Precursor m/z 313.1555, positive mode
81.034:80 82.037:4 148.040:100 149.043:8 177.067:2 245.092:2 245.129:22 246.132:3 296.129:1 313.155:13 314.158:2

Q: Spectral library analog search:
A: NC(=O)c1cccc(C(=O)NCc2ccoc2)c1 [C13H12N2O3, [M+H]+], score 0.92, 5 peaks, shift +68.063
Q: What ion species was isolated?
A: [M+H]+
Q: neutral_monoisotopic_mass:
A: 312.1474
Q: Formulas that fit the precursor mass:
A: C13H23F3N2OS (-0.3 ppm), C11H20N8OS (+0.5 ppm), C18H20N2O3 (+2.7 ppm), C9H25N6O2PS (-4.8 ppm); 36 CHNOPSFCl formulas within 10 ppm
Q: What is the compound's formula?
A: C18H20N2O3
Q: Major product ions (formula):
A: 245.129 C14H17N2O2+, 148.040 C8H6NO2+, 81.034 C5H5O+
Q: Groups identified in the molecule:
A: amide; benzene ring; furan
Q: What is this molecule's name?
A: N1-cyclopentyl-N1-[(furan-2-yl)methyl]benzene-1,4-dicarboxamide
Q: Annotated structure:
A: NC(=O)c1ccc(C(=O)N(Cc2ccco2)C2CCCC2)cc1
Q: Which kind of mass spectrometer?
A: Bruker timsTOF Pro 2
Q: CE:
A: 20 eV
Q: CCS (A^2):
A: 176.9
